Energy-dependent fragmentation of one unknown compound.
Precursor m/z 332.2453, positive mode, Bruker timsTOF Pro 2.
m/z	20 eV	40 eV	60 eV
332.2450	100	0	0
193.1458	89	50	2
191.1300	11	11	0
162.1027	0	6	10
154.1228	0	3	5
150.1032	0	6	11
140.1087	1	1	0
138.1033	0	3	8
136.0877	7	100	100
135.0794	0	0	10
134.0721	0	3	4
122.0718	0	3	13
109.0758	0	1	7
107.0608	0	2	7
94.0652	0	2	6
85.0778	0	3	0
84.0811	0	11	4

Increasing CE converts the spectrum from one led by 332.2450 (C18H30N5O+) to one led by 136.0877 (C7H10N3+).
1. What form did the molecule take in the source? [M+H]+
2. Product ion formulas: 193.1458 C10H17N4+; 191.1300 C10H15N4+; 150.1032 C8H12N3+; 136.0877 C7H10N3+; 135.0794 C9H11O+; 122.0718 C6H8N3+; 84.0811 C5H10N+
3. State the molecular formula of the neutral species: C18H29N5O
4. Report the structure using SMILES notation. CN1CCN(c2ncc(CN3CCOC4(CCCC4)C3)cn2)CC1
5. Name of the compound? 9-{[2-(4-methylpiperazin-1-yl)pyrimidin-5-yl]methyl}-6-oxa-9-azaspiro[4.5]decane
